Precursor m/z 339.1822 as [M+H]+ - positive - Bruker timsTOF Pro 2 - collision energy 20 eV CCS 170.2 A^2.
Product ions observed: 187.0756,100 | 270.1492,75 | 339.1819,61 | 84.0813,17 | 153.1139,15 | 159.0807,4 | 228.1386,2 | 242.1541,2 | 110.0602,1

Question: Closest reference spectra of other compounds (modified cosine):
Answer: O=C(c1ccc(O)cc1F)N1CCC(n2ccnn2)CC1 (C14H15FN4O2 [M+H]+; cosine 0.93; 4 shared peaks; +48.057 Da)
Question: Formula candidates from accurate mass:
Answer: C14H25F3N4S (-0.8 ppm), C19H22N4O2 (+1.9 ppm), C18H27ClN2O2 (-3.5 ppm), C16H23F5N2 (-9.5 ppm); 39 CHNOPSFCl formulas within 10 ppm
Question: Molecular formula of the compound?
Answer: C19H22N4O2
Question: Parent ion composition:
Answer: C19H23N4O2+
Question: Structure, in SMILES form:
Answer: Cc1ccc2c(CC(=O)N3CCCC(n4cncn4)C3)coc2c1C
